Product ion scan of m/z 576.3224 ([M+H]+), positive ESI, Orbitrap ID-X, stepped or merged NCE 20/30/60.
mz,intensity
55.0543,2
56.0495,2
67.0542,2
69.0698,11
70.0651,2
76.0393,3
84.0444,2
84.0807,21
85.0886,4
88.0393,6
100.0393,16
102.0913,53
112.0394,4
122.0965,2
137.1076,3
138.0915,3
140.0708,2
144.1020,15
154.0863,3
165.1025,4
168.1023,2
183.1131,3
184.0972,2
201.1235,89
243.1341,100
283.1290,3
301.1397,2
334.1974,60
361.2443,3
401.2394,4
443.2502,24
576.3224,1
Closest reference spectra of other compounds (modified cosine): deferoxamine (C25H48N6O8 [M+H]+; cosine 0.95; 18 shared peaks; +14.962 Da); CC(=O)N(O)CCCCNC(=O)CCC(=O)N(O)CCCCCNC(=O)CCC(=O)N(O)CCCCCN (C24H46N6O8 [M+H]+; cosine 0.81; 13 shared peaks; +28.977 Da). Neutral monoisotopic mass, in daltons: 575.3166. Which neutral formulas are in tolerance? C35H43F2N3S (+1.0 ppm), C27H47F5NO4P (-2.0 ppm), C25H45N5O10 (-2.6 ppm), C31H49ClF3NOS (-4.2 ppm); 129 CHNOPSFCl formulas within 5 ppm. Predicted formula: C25H45N5O10. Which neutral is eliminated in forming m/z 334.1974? C11H18N2O4. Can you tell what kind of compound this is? Fatty amides. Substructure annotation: carboxylic acid; amide. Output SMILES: CC(=O)N(O)CCCCCNC(=O)CCC(=O)N(O)CCCCCNC(=O)CCC(=O)N(O)CCCCC(=O)O. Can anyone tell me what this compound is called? MFO-1.
